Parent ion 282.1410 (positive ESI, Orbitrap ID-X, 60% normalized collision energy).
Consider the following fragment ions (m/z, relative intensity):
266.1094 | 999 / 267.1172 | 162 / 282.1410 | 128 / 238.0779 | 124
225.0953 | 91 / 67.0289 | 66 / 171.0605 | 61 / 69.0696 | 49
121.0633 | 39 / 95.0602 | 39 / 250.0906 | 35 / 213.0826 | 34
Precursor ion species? [M+H]+
Which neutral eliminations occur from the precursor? CH3 (a methyl radical) to 267.1172
Molecular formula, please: C17H16FN3
RDB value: 11
2D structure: CC(C)c1cc(-c2ccc(F)c3ccccc23)nc(N)n1
